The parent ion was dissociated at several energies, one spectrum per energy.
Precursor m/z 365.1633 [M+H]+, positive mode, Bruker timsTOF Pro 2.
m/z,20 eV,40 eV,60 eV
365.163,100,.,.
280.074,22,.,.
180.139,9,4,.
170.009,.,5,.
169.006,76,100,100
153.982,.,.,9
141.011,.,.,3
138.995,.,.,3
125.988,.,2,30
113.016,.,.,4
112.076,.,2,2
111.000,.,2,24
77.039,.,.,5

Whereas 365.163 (C19H26ClN2O3+) is the most intense fragment under gentle conditions, 169.006 (C8H6ClO2+) prevails under harsh ones.
What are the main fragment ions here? 280.074 C14H15ClNO3+; 169.006 C8H6ClO2+; 125.988 C6H3ClO+; 111.000 C6H4Cl+. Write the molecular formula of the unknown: C19H25ClN2O3. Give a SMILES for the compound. COc1cc(Cl)ccc1C(=O)NC1CCC(C(=O)N2CCCCC2)C1.
